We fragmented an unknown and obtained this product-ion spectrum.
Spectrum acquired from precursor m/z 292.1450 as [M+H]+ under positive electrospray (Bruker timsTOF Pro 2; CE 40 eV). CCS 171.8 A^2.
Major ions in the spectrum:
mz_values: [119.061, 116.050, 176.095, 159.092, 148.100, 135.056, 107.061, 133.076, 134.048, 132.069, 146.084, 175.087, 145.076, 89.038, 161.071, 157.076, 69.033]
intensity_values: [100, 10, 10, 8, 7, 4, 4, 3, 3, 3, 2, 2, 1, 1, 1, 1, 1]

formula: C18H17N3O
smiles: CC1CN(Cc2cccc(C#N)c2)c2ccccc2NC1=O
name: 3-[(3-methyl-4-oxo-2,3,4,5-tetrahydro-1H-1,5-benzodiazepin-1-yl)methyl]benzonitrile
